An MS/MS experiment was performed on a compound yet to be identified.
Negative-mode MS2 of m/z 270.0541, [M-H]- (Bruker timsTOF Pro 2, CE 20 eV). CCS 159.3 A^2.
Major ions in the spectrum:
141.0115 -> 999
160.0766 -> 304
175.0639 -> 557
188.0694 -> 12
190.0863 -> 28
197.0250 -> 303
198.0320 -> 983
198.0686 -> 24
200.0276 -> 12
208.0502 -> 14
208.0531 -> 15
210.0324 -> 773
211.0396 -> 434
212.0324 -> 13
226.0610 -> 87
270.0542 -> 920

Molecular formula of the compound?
C12H14ClNO4
What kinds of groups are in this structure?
carboxylic acid; amide; methoxy; benzene ring; aryl chloride
SMILES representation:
C(=O)(O)CN(CC)C(=O)c1ccc(Cl)c(OC)c1
